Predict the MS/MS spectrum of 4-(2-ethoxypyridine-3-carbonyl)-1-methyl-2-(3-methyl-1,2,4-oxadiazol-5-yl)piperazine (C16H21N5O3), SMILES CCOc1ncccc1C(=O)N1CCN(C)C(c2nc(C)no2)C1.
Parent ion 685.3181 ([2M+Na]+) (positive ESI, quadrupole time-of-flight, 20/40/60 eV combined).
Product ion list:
150.057;22, 248.142;25, 270.122;389, 354.154;999
CCS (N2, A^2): 245.2
